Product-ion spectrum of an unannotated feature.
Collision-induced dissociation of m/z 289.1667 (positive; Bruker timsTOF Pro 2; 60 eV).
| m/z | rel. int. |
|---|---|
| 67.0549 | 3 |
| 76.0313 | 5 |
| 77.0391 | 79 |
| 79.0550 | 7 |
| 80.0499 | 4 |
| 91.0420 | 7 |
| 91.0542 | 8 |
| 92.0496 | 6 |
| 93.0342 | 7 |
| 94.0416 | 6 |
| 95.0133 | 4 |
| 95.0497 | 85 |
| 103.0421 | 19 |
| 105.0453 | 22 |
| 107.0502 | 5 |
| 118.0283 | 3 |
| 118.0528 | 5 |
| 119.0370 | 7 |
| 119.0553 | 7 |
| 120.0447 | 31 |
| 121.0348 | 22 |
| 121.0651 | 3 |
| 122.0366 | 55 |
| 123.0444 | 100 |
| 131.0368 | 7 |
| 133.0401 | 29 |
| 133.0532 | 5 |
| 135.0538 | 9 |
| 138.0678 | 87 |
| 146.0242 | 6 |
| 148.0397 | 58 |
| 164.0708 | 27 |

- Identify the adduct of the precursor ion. [M+H]+
- Molecular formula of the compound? C15H20N4O2
- Best-matching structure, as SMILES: COc1ccc(-c2nnn(CC3(C)CCC3)n2)cc1OC
